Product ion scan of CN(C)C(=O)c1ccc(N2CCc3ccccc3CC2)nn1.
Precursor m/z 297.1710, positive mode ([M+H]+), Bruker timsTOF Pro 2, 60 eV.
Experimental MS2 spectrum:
72.045 / 27
91.054 / 100
115.055 / 53
116.062 / 34
117.070 / 47
128.062 / 32
129.069 / 31
152.063 / 21
153.070 / 22
167.073 / 33
180.082 / 53
194.097 / 20
CCS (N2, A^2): 169.9
